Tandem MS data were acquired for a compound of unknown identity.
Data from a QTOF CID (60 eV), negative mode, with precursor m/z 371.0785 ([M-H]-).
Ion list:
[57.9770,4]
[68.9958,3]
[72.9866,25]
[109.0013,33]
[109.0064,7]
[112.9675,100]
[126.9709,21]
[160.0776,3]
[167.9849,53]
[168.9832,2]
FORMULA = C15H15F3N4O2S
SMILES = C(F)(F)(F)c1nnc(NC(=O)NC(c2ccc(OC)cc2)C2CC2)s1
